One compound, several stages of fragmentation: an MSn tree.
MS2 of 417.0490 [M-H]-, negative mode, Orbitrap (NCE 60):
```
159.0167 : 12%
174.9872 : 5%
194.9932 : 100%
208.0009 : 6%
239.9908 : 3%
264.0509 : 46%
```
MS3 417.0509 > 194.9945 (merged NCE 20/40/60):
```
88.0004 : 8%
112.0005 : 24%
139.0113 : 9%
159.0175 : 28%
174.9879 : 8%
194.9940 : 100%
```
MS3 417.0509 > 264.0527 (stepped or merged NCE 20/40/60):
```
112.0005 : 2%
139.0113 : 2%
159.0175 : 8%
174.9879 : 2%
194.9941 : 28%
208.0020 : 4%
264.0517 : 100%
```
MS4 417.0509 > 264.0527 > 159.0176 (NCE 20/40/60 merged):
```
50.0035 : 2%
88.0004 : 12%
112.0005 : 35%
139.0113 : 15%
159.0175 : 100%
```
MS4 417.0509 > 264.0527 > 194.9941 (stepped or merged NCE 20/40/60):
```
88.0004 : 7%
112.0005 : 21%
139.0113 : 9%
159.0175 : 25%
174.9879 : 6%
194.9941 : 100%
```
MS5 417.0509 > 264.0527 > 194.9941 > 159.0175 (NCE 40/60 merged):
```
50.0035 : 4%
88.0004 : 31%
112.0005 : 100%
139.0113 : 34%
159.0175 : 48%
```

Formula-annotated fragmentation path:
C17H14Cl2F3N4O- -(C11H11ClN2O)-> C6H3ClF3N2-
C17H14Cl2F3N4O- -(C7H4ClNO)-> C10H10ClF3N3- -(C4H8ClN)-> C6H2F3N2-
C17H14Cl2F3N4O- -(C7H4ClNO)-> C10H10ClF3N3- -(C4H7N)-> C6H3ClF3N2- -(ClH)-> C6H2F3N2-
1. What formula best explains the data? C17H15Cl2F3N4O
2. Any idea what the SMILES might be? O=C(Nc1cccc(Cl)c1)N1CCN(c2ncc(C(F)(F)F)cc2Cl)CC1
3. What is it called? 4-[3-CHLORO-5-(TRIFLUOROMETHYL)PYRIDIN-2-YL]-N-(3-CHLOROPHENYL)PIPERAZINE-1-CARBOXAMIDE
